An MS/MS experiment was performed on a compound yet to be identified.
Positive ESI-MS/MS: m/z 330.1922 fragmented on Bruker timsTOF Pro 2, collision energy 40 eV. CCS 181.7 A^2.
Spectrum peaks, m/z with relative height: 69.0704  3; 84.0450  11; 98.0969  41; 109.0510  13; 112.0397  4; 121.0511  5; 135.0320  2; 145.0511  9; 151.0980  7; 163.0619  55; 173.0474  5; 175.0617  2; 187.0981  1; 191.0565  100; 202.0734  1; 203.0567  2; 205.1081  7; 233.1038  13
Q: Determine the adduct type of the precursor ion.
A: [M+H]+
Q: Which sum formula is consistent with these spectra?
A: C17H23N5O2
Q: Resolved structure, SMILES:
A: CC(C)n1cc(C#N)c(NC(=O)C2CC(=O)N(C3CCCC3)C2)n1
